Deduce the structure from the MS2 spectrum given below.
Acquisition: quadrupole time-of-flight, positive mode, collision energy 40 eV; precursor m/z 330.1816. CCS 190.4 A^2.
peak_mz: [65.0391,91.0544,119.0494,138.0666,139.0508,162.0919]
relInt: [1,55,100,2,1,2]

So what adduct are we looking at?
[M+H]+
What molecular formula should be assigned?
C18H23N3O3
Assigned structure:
CCC(C)c1cc(C(=O)NCCNC(=O)c2cccc(C)c2)on1
